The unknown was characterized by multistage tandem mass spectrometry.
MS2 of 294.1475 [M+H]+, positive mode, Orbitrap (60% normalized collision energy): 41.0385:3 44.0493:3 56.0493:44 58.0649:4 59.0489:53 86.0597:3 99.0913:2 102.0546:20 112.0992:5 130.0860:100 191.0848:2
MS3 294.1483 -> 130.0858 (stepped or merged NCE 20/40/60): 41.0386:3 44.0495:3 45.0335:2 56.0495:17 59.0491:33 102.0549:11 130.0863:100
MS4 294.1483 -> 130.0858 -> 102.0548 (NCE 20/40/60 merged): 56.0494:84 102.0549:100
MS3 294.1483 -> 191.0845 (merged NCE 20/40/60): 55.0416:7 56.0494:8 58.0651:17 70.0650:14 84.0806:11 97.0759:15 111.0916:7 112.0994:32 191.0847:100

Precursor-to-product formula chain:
C11H24N3O4S+ -(C5H12N2O2S)-> C6H12NO2+ -(C2H4)-> C4H8NO2+
C11H24N3O4S+ -(C4H9NO2)-> C7H15N2O2S+
- Provide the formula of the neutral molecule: C11H23N3O4S
- Canonical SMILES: CCOCC(=O)NCCN1CCN(S(C)(=O)=O)CC1
